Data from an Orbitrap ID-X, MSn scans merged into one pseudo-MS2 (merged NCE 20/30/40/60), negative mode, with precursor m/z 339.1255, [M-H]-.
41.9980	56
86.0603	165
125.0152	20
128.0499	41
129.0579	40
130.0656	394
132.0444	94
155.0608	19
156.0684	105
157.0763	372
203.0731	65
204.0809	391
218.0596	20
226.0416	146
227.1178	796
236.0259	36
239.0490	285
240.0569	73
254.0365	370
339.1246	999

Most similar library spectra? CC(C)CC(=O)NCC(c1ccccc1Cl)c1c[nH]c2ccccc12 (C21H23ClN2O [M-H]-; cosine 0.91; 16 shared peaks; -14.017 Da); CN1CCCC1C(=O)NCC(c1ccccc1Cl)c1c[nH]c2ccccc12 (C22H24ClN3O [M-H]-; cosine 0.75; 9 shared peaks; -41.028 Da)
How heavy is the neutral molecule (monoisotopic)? 340.1342
Possible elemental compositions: C10H18F6N4O2 (-1.8 ppm), C11H25N4O4PS (-1.9 ppm), C20H21ClN2O (-4.3 ppm); 31 CHNOPSFCl formulas within 5 ppm
What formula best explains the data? C20H21ClN2O
Main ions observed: 240.0569 C15H11ClN-; 227.1178 C14H15N2O-; 204.0809 C15H10N-; 203.0731 C15H9N-; 157.0763 C10H9N2-; 156.0684 C10H8N2-; 130.0656 C9H8N-; 86.0603 C4H8NO-
Which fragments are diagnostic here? 41.9980 = cyanate
Write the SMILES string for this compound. CC(C)C(=O)NCC(c1ccccc1Cl)c1c[nH]c2ccccc12
